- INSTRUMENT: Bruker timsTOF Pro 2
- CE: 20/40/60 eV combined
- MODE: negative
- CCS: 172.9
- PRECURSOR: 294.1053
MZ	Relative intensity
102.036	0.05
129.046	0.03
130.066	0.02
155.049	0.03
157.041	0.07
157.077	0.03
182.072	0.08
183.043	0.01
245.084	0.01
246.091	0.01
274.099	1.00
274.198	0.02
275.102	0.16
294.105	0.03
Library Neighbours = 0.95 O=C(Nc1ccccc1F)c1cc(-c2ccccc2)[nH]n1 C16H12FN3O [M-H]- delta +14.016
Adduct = [M-H]-
Neutral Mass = 295.1121
Formula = C17H14FN3O
Fragments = 274.099 C17H12N3O-, 182.072 C11H8N3-
Rdbe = 12
Smiles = c1(-c2ccc(C)cc2)cc(C(=O)Nc2ccccc2F)[nH]n1
Name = N-(2-fluorophenyl)-3-(4-methylphenyl)-1H-pyrazole-5-carboxamide
